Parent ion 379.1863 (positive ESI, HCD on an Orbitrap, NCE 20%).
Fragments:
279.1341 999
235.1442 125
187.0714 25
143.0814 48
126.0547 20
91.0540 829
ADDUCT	[M+H]+
NEUTRAL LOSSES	C5H8O2 (a Boc group, as isobutene + CO2) to 279.1341
FORMULA	C19H26N2O6
SMILES	c1ccc(COC(=O)N2CC(NC(=O)OC(C)(C)C)CC2C(=O)OC)cc1
